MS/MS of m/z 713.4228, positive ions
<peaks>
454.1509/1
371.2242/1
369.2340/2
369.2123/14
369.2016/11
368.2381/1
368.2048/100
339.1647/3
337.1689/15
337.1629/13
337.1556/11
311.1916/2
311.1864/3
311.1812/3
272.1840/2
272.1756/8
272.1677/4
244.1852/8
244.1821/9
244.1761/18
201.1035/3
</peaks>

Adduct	[2M+Na]+
Formula	C18H27N5O2
Fragments	272.1756 C16H22N3O+, 244.1821 C15H22N3+
Smiles	CNC(=O)NC(=O)CNc1c(N2CCCC2)cccc1N1CCCC1
Instrument	Bruker timsTOF Pro 2
Collision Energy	stepped 20/40/60 eV
